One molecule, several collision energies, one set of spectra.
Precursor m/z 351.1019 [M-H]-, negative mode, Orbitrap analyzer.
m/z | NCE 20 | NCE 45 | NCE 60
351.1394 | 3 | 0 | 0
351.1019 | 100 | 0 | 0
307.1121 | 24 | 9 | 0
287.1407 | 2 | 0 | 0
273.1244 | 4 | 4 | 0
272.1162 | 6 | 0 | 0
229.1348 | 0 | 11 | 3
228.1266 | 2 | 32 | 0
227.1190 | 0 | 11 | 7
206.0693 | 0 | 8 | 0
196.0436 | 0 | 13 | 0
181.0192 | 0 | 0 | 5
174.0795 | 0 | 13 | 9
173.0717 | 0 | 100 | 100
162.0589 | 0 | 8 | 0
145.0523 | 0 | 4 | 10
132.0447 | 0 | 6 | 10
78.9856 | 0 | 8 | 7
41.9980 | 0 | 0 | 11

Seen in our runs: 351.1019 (C16H19N2O5S-) tops the low-energy scan, 173.0717 (C10H9N2O-) tops the high-energy scan.
Formula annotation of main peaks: 307.1121 C15H19N2O3S-, 229.1348 C14H17N2O-, 228.1266 C14H16N2O-, 227.1190 C14H15N2O-, 196.0436 C9H10NO2S-, 174.0795 C10H10N2O-, 173.0717 C10H9N2O-, 132.0447 C8H6NO-. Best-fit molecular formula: C16H20N2O5S. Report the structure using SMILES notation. CS(=O)(=O)N1CCc2cc(C(=O)N3CCCC(C(=O)O)C3)ccc21.
